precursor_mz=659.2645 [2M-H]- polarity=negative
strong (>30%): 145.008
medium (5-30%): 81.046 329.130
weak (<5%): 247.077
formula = C13H22N4O4S
fragments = 145.008 C4H5N2O2S-; 81.046 C4H5N2-
rdbe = 5
groups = amide; alcohol; sulfonamide; pyrazole
smiles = Cn1cc(S(=O)(=O)NCC(=O)NCC2(O)CCCCC2)cn1
name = N-[(1-hydroxycyclohexyl)methyl]-2-(1-methyl-1H-pyrazole-4-sulfonamido)acetamide
instrument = Bruker timsTOF Pro 2
collision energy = 60 eV
ccs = 243.0
